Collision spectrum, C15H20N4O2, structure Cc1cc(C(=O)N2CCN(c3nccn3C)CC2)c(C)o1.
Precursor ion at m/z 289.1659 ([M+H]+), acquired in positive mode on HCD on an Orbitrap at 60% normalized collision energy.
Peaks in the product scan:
43.0177 7
53.0383 6 C4H5+
81.0331 16 C5H5O+
123.0436 100 C7H7O2+
